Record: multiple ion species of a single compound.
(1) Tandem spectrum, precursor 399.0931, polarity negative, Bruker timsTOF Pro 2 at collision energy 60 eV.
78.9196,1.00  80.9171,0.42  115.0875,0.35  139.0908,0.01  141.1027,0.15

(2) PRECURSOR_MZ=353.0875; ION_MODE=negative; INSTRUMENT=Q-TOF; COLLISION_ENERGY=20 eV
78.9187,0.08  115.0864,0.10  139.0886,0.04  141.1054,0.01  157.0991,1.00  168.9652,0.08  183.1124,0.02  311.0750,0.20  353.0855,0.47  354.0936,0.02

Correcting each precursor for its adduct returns 354.0949 from 399.0931 as [M+HCOO]-, 354.0948 from 353.0875 as [M-H]-.
Question: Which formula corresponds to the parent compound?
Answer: C16H23BrN2O2
Question: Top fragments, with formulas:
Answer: from the [M+HCOO]- precursor, 141.1027 C7H13N2O-; 115.0875 C5H11N2O-; 78.9196 Br-
Question: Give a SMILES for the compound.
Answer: CC(=O)NC(C(=O)NC(C)Cc1ccc(Br)cc1)C(C)C
Question: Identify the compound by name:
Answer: N-[1-(4-bromophenyl)propan-2-yl]-2-acetamido-3-methylbutanamide
